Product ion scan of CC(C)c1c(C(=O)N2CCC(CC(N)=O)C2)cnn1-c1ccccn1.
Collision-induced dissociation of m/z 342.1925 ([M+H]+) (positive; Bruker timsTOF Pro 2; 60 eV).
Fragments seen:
intermediate: 118.064; 119.063; 142.066; 144.069; 184.088; 196.088
dominant: 78.035; 117.058; 143.072; 145.077; 146.075; 159.092; 169.077; 170.072; 171.079; 186.103; 198.067; 214.098
CCS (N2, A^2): 182.5
